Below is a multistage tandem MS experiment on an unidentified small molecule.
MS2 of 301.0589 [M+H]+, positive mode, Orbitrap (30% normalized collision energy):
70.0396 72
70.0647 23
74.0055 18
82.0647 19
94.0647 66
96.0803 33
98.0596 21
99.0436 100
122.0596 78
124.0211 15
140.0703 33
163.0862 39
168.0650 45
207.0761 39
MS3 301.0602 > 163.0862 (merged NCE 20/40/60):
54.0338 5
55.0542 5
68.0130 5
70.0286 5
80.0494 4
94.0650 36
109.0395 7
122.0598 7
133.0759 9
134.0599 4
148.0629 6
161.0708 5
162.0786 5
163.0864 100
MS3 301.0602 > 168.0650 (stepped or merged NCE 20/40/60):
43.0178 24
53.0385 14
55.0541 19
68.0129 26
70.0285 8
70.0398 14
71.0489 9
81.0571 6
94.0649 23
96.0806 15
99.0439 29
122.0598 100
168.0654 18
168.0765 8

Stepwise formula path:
C10H13N4O5S+ -(C2H3N3O2S)-> C8H10NO3+
{"formula": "C10H12N4O5S", "smiles": "CC1(Cn2ccnn2)C(C(=O)O)N2C(=O)CC2S1(=O)=O", "name": "Tazobactam"}
